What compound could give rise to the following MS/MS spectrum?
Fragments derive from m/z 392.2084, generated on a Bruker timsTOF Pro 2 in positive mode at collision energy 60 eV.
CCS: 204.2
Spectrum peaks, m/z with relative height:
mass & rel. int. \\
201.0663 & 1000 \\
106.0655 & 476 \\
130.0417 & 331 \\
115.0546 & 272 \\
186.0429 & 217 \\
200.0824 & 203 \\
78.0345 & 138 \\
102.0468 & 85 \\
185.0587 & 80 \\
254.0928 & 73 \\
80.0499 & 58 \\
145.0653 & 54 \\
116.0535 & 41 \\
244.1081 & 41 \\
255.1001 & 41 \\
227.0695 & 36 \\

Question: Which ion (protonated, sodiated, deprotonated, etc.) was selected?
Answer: [M+H]+
Question: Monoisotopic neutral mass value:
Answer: 391.2008
Question: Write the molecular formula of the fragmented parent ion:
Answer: C22H26N5O2+
Question: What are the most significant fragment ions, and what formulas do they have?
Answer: 254.0928 C14H12N3O2+, 244.1081 C13H14N3O2+, 201.0663 C11H9N2O2+, 200.0824 C11H10N3O+, 130.0417 C7H4N3+, 106.0655 C7H8N+, 80.0499 C5H6N+, 78.0345 C5H4N+
Question: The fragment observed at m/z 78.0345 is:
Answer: C5H4N+
Question: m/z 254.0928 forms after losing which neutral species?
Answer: C8H14N2
Question: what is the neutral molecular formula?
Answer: C22H25N5O2
Question: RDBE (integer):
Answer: 13
Question: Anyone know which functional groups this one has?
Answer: amide; methoxy; tertiary amine; benzene ring; pyridine; piperazine; pyrazole
Question: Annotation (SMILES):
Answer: COc1ccccc1-c1cc(C(=O)N2CCN(C(C)c3ccccn3)CC2)[nH]n1
